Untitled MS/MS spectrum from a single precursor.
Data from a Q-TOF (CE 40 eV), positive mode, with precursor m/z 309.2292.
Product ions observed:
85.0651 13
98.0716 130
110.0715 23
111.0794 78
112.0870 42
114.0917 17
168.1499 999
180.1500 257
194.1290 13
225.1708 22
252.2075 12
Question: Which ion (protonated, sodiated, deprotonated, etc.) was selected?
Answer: [M+H]+
Question: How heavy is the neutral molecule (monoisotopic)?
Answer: 308.2212
Question: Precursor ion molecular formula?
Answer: C16H29N4O2+
Question: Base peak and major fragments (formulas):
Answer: 180.1500 C10H18N3+, 168.1499 C9H18N3+, 112.0870 C5H10N3+, 98.0716 C4H8N3+
Question: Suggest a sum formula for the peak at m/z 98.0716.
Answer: C4H8N3+
Question: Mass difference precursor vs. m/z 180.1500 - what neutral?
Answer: C6H11NO2
Question: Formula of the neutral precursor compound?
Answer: C16H28N4O2
Question: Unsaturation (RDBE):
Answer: 5
Question: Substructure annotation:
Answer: amide, pyrazole
Question: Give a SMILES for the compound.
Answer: Cn1nc(CC(C)(C)C)cc1NC(=O)CNC(=O)C(C)(C)C
